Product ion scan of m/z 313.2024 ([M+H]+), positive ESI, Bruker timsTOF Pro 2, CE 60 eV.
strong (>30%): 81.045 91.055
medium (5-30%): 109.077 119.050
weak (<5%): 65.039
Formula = C18H24N4O
Smiles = N1(Cc2ccnn2CC)CCN(C(=O)c2ccc(C)cc2)CC1
Name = 1-[(1-ethyl-1H-pyrazol-5-yl)methyl]-4-(4-methylbenzoyl)piperazine
